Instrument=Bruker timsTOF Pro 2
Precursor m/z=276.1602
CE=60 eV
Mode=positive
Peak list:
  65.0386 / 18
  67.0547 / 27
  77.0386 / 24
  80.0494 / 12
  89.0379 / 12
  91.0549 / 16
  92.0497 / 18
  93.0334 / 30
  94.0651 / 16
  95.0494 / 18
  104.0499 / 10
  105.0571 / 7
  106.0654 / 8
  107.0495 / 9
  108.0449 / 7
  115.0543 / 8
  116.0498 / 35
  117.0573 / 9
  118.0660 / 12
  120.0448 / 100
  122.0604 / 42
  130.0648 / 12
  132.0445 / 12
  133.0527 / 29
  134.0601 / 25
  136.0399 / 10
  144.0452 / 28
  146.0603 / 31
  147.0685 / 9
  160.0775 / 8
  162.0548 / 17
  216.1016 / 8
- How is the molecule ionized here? [M+H]+
- Formula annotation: C16H21NO3
- Give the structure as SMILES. CCC1CN(C(=O)C2CCCOC2)c2ccccc2O1
